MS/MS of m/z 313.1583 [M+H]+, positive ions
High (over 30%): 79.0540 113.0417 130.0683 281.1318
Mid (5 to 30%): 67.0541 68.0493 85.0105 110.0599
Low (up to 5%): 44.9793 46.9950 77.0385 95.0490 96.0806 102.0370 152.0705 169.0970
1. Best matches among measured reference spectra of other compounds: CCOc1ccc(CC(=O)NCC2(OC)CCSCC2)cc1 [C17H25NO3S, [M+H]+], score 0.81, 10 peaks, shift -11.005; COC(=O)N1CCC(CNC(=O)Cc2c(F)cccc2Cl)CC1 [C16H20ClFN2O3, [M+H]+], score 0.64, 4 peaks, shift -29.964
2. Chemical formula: C15H24N2O3S
3. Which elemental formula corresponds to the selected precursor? C15H25N2O3S+
4. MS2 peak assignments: 281.1318 C14H21N2O2S+; 130.0683 C6H12NS+; 113.0417 C6H9S+; 110.0599 C6H8NO+; 85.0105 C4H5S+; 79.0540 C6H7+; 68.0493 C4H6N+; 67.0541 C5H7+
5. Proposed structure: COC1(CNC(=O)CCc2c(C)noc2C)CCSCC1
6. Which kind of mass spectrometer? Orbitrap ID-X, MSn scans merged into one pseudo-MS2
7. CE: merged NCE 15/20/40/60
